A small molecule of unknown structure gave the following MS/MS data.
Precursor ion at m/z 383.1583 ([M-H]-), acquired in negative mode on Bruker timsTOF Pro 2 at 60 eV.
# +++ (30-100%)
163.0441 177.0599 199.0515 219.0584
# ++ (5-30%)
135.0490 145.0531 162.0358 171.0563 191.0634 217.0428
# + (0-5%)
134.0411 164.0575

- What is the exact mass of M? 384.1649
- Assign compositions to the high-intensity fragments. 219.0584 C11H8FN2O2-, 199.0515 C11H7N2O2-, 177.0599 C10H8FNO-, 171.0563 C10H7N2O-, 163.0441 C9H6FNO-
- Precursor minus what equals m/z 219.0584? C11H13F
- Based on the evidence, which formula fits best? C22H22F2N2O2
- Predicted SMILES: O=C1CCc2cc(C(=O)NCC3(c4ccc(F)cc4)CCCC3)c(F)cc2N1
